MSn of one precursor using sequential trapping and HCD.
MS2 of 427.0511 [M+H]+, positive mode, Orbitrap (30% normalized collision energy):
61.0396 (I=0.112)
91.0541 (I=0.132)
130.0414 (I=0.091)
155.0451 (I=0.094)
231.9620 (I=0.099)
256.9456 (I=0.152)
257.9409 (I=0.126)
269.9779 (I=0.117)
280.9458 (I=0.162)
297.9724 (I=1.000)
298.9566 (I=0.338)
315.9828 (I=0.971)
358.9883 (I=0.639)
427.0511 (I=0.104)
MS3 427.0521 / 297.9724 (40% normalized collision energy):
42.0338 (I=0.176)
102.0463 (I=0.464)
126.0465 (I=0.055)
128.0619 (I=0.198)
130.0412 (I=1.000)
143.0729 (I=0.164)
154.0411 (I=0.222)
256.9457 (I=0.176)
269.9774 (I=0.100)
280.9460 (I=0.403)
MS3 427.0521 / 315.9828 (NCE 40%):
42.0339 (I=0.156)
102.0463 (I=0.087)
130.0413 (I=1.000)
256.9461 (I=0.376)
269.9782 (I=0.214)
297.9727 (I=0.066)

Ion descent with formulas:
C17H20IN2O3+, minus C6H11NO2 gives C11H9INO+
C17H20IN2O3+, minus C6H9NO gives C11H11INO2+
1. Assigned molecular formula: C17H19IN2O3
2. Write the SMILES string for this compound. O=C1NC(C)=C(C(=O)OC2CCCC2)C(c2cccc(I)c2)N1
